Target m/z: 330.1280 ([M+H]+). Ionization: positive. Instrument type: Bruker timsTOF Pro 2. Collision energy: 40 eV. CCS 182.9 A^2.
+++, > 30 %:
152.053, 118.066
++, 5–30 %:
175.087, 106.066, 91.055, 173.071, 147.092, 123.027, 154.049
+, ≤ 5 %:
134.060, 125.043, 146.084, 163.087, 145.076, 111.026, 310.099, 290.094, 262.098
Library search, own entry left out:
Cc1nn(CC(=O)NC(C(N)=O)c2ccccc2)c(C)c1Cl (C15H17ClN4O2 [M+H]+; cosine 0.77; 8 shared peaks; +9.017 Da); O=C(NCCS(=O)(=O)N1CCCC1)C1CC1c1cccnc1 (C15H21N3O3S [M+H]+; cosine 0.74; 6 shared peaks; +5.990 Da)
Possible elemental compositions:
C14H20FN3O3S (-0.7 ppm), C17H19N3O2S (+2.8 ppm), C9H24ClN7S2 (-4.8 ppm); 53 CHNOPSFCl formulas within 10 ppm
So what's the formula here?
C17H19N3O2S
What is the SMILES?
NC(=O)C(NC(=O)CN1CCc2sccc2C1)c1ccccc1
